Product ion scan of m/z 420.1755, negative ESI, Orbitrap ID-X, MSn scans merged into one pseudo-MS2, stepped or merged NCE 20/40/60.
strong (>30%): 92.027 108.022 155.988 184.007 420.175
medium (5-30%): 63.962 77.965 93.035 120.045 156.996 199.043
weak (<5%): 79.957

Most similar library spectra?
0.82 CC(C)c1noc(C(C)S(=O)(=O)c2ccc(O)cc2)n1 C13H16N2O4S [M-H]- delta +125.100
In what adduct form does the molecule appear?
[M-H]-
Formula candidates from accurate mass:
C18H26F3N3O5 (+0.8 ppm), C21H28FN3O3S (-1.8 ppm), C12H30F2N7O3PS (-2.1 ppm), C16H31N5O4S2 (+2.4 ppm), C15H34Cl2FN5OS (-4.1 ppm); 66 CHNOPSFCl formulas within 5 ppm
Determine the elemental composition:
C21H28FN3O3S
Annotated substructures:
tertiary amine, aniline nitrogen, sulfonamide, benzene ring, piperazine, aryl fluoride
Proposed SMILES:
c1cc(F)ccc1N1CCN(CCNS(=O)(=O)c2ccc(OCCC)cc2)CC1
